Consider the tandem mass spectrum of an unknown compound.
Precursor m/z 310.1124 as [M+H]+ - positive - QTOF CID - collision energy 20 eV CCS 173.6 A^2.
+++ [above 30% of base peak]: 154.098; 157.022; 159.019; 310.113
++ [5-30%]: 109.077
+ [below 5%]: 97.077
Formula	C15H17ClFN3O
Smiles	Cc1cc(C)n(CC(=O)NC(C)c2ccc(F)cc2Cl)n1
